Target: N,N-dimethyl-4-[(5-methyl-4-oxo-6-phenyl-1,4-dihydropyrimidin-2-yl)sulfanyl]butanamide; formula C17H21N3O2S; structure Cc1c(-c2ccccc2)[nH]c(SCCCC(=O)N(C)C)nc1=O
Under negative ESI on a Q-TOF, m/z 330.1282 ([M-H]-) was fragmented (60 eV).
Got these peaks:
140.0530;14|145.0129;23|164.0506;12|183.0229;2|183.0578;87|185.0746;13|193.0830;24|195.0935;19
208.0644;100|215.0295;58|217.0438;51|223.0881;39|225.1023;15
